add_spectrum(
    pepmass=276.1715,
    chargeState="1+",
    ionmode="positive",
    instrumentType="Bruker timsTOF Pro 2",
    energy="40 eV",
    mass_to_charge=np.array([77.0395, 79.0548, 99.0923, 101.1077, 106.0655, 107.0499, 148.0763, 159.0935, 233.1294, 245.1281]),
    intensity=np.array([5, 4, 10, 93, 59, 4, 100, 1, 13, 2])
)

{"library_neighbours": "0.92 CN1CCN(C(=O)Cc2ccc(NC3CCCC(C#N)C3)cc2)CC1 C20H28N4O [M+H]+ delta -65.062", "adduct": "[M+H]+", "formula": "C15H21N3O2", "fragments": "233.1294 C13H17N2O2+; 148.0763 C9H10NO+; 106.0655 C7H8N+; 101.1077 C5H13N2+; 99.0923 C5H11N2+; 79.0548 C6H7+; 77.0395 C6H5+", "diagnostic_ions": "77.0395 = phenyl", "smiles": "CC(=O)Nc1cccc(CC(=O)N2CCN(C)CC2)c1"}
